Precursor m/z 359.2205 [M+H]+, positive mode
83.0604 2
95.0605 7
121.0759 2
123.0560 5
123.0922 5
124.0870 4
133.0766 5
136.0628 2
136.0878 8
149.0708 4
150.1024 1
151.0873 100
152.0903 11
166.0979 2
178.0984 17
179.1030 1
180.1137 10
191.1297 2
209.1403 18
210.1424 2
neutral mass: 358.2117
formula: C18H26N6O2
rdbe: 9
groups: amide; pyrrolidine; pyrazole
smiles: CNC(=O)C1CN(C(=O)c2c(C)n[nH]c2C(C)C)CC1c1cnn(C)c1
instrument: Bruker timsTOF Pro 2
collision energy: 40 eV
ccs: 189.7
